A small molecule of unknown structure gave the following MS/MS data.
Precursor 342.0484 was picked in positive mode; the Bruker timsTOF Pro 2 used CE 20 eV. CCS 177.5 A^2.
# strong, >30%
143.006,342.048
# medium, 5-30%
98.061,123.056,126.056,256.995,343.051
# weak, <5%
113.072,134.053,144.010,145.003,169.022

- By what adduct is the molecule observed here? [M+H]+
- Loss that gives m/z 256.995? C4H7NO
- Proposed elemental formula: C14H13ClFN3O2S
- What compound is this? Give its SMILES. c1(SCc2cc(Cl)ccc2F)nnc(CN2CCCC2=O)o1
- What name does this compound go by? 1-[(5-{[(5-chloro-2-fluorophenyl)methyl]sulfanyl}-1,3,4-oxadiazol-2-yl)methyl]pyrrolidin-2-one
